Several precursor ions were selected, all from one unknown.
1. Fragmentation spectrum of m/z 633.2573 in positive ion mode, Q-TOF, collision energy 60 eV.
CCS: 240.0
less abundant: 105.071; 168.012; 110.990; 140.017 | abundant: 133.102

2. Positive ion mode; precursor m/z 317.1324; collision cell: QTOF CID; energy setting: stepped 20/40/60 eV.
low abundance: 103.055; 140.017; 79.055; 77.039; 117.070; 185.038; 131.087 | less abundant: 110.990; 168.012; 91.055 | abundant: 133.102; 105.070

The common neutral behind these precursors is 316.1250 from 633.2573 as [2M+H]+; 316.1251 from 317.1324 as [M+H]+.
Formula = C17H20N2O2S
Fragments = from the [M+H]+ precursor, 168.012 C7H6NO2S+; 133.102 C10H13+; 110.990 C5H3OS+; 105.070 C8H9+; 91.055 C7H7+
Smiles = CCc1ccc(C(C)NC(=O)CNC(=O)c2cccs2)cc1
